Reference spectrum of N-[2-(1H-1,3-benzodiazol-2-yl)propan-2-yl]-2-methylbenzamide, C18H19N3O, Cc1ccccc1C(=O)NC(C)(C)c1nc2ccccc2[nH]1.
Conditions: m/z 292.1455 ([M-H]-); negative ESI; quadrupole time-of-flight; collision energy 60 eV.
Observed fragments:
mz,intensity,formula
117.046,29,C7H5N2-
131.061,3,
141.046,46,C9H5N2-
156.069,13,C10H8N2-
157.078,100,C10H9N2-
